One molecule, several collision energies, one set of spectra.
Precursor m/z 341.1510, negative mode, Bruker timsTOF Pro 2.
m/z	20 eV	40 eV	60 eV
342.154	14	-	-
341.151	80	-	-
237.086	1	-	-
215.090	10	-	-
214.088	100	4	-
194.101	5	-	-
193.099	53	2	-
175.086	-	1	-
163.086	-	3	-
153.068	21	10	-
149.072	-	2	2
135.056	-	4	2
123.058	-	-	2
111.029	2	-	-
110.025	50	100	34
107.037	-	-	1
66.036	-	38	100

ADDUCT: [M-H]-
FORMULA: C19H22N2O4
SMILES: C1C(CC(=O)O)OCCN1C(=O)c1cccn1CCc1ccccc1
